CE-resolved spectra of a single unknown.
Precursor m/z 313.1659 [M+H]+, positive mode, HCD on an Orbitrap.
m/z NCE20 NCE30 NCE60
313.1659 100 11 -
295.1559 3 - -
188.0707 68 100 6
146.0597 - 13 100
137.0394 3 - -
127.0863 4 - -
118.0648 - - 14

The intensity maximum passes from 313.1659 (C17H21N4O2+) at low energy to 146.0597 (C9H8NO+) at high energy.
{"formula": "C17H20N4O2", "smiles": "CC(=O)N1CCc2cc(C(=O)Nc3c(C)c(C)nn3C)ccc21"}
